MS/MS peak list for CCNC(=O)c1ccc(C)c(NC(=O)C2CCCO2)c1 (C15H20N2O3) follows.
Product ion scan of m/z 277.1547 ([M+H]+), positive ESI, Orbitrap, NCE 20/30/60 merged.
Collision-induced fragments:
41.0384 <9>  43.0541 <12>  44.0129 <8>  71.0489 <80>  72.0441 <3>  93.0569 <4>  106.0647 <3>  108.0805 <27>  134.0597 <5>  179.1180 <100>  232.0970 <56>  277.1549 <36>.
